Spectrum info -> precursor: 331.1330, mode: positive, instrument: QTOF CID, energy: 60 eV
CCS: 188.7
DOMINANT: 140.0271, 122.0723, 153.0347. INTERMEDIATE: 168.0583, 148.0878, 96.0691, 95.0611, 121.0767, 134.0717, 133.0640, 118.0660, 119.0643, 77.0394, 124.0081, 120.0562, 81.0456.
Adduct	[M+H]+
Formula	C17H19ClN4O
Fragments	168.0583 C9H11ClN+, 148.0878 C8H10N3+, 140.0271 C7H7ClN+, 134.0717 C7H8N3+, 118.0660 C8H8N+, 96.0691 C5H8N2+, 95.0611 C5H7N2+, 77.0394 C6H5+
Rdbe	10
Smiles	CCc1ccc(NCc2cc(-c3cnn(C)c3C)no2)cc1Cl
Name	3-chloro-N-{[3-(1,5-dimethyl-1H-pyrazol-4-yl)-1,2-oxazol-5-yl]methyl}-4-ethylaniline
